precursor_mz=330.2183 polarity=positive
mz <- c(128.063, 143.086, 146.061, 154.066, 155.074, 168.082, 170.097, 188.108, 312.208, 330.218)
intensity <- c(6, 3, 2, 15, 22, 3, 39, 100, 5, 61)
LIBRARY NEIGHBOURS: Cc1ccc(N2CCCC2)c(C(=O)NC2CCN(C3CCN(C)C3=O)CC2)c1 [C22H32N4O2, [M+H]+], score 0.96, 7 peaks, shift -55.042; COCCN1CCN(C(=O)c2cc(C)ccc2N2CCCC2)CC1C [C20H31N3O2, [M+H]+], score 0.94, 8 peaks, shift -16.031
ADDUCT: [M+H]+
NEUTRAL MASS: 329.2103
FORMULA: C19H27N3O2
SMILES: Cc1ccc(N2CCCC2)c(C(=O)NC2CCC(=O)NC2(C)C)c1
INSTRUMENT: Bruker timsTOF Pro 2
COLLISION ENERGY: stepped 20/40/60 eV
CCS: 186.2
